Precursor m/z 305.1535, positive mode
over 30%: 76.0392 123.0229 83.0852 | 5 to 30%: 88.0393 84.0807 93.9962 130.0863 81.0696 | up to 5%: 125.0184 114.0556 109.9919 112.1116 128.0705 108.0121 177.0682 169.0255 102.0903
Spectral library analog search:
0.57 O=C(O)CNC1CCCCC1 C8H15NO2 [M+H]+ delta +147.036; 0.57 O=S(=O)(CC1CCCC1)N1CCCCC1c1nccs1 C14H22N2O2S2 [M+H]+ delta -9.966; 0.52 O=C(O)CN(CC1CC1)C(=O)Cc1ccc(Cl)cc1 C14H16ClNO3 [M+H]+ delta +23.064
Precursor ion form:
[M+H]+
Formula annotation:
C13H24N2O4S
Which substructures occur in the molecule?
carboxylic acid; sulfonamide
What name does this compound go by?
2-{[cyclohexyl(methyl)sulfamoyl](cyclopropylmethyl)amino}acetic acid
What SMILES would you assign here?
C(=O)(O)CN(CC1CC1)S(=O)(=O)N(C)C1CCCCC1
MS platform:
Bruker timsTOF Pro 2
Collision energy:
40 eV
Collision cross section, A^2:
165.2
